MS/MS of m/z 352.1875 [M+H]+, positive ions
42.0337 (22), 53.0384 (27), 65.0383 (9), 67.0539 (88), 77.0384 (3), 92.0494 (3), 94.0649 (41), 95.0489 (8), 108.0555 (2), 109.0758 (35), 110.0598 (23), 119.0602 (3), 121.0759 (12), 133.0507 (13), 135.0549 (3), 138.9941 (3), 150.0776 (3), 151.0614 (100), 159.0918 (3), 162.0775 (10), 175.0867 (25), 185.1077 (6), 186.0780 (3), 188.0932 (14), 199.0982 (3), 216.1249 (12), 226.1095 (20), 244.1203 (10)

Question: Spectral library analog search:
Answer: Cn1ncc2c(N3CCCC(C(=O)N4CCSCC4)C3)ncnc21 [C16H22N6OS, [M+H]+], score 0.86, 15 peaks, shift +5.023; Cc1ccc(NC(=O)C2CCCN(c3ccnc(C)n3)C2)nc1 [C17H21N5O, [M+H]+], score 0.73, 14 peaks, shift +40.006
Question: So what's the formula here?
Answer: C18H21N7O
Question: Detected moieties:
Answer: amide; pyridine; piperidine; pyrazole; pyrimidine
Question: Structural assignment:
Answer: Cc1ccc(NC(=O)C2CCCN(c3ncnc4c3cnn4C)C2)nc1
Question: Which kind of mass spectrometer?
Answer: Orbitrap ID-X
Question: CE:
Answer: 60% (normalized)
